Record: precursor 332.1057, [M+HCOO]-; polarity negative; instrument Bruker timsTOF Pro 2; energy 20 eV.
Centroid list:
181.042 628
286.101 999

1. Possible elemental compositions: C15H14FN3O2 (+1.7 ppm), C10H14F5N3O (+6.2 ppm), C8H19FN3O5P (+10.0 ppm); 30 CHNOPSFCl formulas within 10 ppm
2. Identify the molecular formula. C15H14FN3O2
3. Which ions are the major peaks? 286.101 C15H13FN3O2-, 181.042 C8H6FN2O2-
4. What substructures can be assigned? amide; benzene ring; pyridine; aryl fluoride
5. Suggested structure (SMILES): NC(=O)c1cc(F)cc(C(=O)NCCc2ccccn2)c1
6. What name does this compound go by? 5-fluoro-N1-[2-(pyridin-2-yl)ethyl]benzene-1,3-dicarboxamide
